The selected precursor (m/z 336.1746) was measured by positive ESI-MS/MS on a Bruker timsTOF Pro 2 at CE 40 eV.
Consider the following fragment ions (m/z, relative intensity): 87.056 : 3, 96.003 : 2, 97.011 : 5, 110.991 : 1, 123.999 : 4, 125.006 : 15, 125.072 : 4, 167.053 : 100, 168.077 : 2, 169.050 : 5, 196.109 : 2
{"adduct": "[M+H]+", "fragments": "167.053 C9H11OS+; 125.006 C6H5OS+; 97.011 C5H5S+", "formula": "C17H25N3O2S", "smiles": "CC(C)Cc1ccc(C(=O)N2CCC(N3CCNC3=O)CC2)s1"}
